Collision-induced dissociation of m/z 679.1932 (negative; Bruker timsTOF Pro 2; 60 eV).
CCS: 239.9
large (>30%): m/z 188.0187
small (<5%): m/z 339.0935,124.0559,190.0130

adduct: [2M-H]-
formula: C14H17FN4O3S
smiles: Cc1c(F)cccc1S(=O)(=O)NCc1nnc(C2CCOC2)[nH]1
